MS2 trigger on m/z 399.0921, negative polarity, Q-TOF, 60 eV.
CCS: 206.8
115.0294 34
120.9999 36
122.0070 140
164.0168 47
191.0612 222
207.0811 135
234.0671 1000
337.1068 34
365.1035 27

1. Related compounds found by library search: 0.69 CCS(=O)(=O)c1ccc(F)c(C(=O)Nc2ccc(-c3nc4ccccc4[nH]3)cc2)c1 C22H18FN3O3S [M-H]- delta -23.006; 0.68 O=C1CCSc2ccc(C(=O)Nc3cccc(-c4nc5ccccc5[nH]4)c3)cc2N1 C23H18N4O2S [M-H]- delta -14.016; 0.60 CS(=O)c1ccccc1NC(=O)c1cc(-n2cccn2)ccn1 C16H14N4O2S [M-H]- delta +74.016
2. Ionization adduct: [M-H]-
3. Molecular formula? C22H16N4O2S
4. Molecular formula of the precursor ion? C22H15N4O2S-
5. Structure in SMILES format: O=C1CSc2ccc(C(=O)Nc3cccc(-c4nc5ccccc5[nH]4)c3)cc2N1
6. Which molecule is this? N-[3-(1H-1,3-benzodiazol-2-yl)phenyl]-3-oxo-3,4-dihydro-2H-1,4-benzothiazine-6-carboxamide
